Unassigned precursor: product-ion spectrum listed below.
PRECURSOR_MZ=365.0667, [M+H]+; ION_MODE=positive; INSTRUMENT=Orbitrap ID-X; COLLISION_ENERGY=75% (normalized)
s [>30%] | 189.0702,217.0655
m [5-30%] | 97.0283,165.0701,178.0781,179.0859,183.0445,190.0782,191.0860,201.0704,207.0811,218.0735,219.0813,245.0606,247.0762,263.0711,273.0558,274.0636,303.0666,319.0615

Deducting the [M+H]+ adduct from the precursor gives 365.0667 - 1.0073 = 364.0594 Da.
Got 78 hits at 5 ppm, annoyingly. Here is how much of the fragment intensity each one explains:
C14H13F4N2O3P -1.6 ppm, 100%
C10H13FN6O6S -1.9 ppm, 100%
C20H12O7 +3.1 ppm, 100%
Fragment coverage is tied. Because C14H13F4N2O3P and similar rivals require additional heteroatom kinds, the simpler C20H12O7 is chosen (+3.1 ppm; RDBE 15).
The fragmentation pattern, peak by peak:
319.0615 C19H11O5+, loss of formic acid (or H2O + CO) (CH2O2)
303.0666 C19H11O4+, loss of CH2O3
273.0558 C18H9O3+, loss of C2H4O4
183.0445 C12H7O2+, loss of C8H6O5
97.0283 C5H5O2+, loss of C15H8O5
Fragment-to-structure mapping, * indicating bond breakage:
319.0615 *c1ccccc1C1(*)c2ccc(O)c(O)c2Oc2c1ccc(O)c2O
The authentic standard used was Gallein, C20H12O7, SMILES c12ccc(O)c(O)c1Oc1c(ccc(O)c1O)C21OC(=O)c2ccccc21.
